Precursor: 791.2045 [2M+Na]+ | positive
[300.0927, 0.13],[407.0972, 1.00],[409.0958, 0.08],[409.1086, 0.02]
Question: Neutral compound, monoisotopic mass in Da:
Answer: 384.1068
Question: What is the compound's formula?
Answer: C16H18F2N4O3S
Question: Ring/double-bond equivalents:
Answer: 9
Question: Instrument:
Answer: Bruker timsTOF Pro 2
Question: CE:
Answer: 60 eV
Question: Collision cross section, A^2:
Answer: 268.8
